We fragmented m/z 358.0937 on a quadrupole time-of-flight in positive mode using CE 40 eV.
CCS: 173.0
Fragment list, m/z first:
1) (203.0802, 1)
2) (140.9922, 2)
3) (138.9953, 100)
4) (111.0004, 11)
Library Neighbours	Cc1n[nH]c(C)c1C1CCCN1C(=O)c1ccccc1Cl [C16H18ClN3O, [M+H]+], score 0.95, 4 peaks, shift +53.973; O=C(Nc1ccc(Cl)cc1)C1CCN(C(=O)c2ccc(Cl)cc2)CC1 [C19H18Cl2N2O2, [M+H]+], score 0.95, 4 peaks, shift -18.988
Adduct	[M+H]+
Formula	C16H15ClF3N3O
Precursor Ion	C16H16ClF3N3O+
Fragments	138.9953 C7H4ClO+
Smiles	O=C(c1ccccc1Cl)N1CCCC(c2ncc(C(F)(F)F)[nH]2)C1
